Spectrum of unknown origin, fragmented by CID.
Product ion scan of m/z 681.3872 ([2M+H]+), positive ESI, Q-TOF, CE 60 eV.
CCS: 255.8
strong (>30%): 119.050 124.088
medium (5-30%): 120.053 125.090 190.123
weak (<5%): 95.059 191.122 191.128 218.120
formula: C19H24N4O2
rdbe: 10
groups: amide, benzene ring, pyrazole
smiles: Cc1ccccc1C(=O)NC(C(=O)N1CCc2[nH]ncc2C1)C(C)C
